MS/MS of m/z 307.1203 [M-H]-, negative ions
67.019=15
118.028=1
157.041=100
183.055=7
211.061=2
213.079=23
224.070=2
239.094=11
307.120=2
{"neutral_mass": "308.1273", "formula": "C17H16N4O2", "fragments": "239.094 C13H11N4O-, 213.079 C11H9N4O-, 67.019 C4H3O-", "groups": "amide; benzene ring; furan", "smiles": "O=C(Nc1ccc(Cc2nnc3n2CCC3)cc1)c1ccco1", "instrument": "Bruker timsTOF Pro 2", "collision_energy": "40 eV", "ccs": "181.2"}
